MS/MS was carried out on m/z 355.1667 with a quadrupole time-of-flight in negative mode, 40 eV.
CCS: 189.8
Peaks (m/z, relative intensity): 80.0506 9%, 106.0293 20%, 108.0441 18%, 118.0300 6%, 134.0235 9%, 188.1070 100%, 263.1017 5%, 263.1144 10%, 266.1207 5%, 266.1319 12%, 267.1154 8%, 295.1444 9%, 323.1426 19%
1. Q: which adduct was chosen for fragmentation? [M-H]-
2. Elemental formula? C20H24N2O4
3. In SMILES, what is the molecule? c1cn(C)c(=O)cc1C(=O)NCC1(c2ccccc2OC)CCOCC1
4. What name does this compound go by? N-{[4-(2-methoxyphenyl)oxan-4-yl]methyl}-1-methyl-2-oxo-1,2-dihydropyridine-4-carboxamide
